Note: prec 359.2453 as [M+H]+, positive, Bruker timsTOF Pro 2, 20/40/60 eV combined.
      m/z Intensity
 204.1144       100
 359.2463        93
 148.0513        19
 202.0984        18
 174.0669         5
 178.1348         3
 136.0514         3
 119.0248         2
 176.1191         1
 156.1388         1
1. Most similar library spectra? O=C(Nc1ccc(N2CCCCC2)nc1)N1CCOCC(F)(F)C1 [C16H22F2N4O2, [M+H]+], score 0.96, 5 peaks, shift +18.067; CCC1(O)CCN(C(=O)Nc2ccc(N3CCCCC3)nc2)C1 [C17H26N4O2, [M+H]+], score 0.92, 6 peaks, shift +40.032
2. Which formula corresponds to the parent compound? C20H30N4O2
3. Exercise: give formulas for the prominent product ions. 204.1144 C11H14N3O+; 202.0984 C11H12N3O+; 148.0513 C7H6N3O+
4. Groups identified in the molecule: urea; pyridine; piperidine
5. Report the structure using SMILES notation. O=C(NCC1CCOC2(CCC2)C1)Nc1ccc(N2CCCCC2)nc1
6. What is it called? 3-({5-oxaspiro[3.5]nonan-8-yl}methyl)-1-[6-(piperidin-1-yl)pyridin-3-yl]urea
